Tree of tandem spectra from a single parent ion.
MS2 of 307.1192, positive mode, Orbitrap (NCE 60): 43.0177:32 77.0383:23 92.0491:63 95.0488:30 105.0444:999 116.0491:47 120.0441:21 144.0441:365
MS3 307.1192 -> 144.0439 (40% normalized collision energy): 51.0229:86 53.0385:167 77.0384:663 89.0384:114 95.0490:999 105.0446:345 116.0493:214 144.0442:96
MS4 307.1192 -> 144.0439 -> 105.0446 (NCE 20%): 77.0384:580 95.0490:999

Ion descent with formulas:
C17H15N4O2+ -(C8H9N3O)-> C9H6NO+
Adduct: [M+H]+
Formula: C17H14N4O2
Smiles: c1ccccc1-c1noc(C)c1C(=O)NN=Cc1ccncc1
Name: 5-methyl-3-phenyl-N'-(4-pyridinylmethylene)-4-isoxazolecarbohydrazide
